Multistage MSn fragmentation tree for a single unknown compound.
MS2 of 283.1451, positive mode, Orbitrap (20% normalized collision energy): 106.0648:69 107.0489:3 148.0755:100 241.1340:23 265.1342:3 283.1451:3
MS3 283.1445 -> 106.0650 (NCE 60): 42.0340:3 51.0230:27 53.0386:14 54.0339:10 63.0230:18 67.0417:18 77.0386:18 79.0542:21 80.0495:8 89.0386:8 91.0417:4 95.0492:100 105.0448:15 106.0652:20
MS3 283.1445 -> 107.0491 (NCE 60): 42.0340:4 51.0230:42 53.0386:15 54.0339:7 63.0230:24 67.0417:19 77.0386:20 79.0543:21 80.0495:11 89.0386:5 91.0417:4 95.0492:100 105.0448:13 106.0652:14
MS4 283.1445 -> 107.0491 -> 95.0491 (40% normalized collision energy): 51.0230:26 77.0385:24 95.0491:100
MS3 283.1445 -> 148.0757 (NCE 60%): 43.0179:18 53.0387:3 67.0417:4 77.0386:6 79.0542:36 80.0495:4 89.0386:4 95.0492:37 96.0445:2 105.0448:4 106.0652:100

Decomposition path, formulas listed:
C17H19N2O2+ -(C10H11NO2)-> C7H8N+
C17H19N2O2+ -(C8H9NO)-> C9H10NO+
- Adduct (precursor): [M+H]+
- What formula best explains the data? C17H18N2O2
- Proposed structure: CC(=O)Nc1ccc(Cc2ccc(NC(C)=O)cc2)cc1
- What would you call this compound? 4',4''-Methylenebis(acetanilide)
